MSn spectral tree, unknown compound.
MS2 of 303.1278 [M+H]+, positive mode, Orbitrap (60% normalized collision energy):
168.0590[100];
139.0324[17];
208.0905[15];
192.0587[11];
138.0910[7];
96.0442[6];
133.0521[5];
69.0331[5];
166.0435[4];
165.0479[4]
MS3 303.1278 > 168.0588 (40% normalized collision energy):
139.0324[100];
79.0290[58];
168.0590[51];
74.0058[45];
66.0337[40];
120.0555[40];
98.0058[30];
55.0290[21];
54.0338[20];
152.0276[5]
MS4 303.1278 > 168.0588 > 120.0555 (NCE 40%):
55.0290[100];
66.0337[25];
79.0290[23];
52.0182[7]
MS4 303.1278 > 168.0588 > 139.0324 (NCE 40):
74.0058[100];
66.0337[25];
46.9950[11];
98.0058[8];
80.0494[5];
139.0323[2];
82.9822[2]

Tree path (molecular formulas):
C15H19N4OS+ -(C8H9NO)-> C7H10N3S+ -(CH4S)-> C6H6N3+
C15H19N4OS+ -(C8H9NO)-> C7H10N3S+ -(CH3N)-> C6H7N2S+
Question: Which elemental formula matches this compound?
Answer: C15H18N4OS
Question: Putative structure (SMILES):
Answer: CSc1nc(C)cc(N2CC(COc3cccnc3)C2)n1
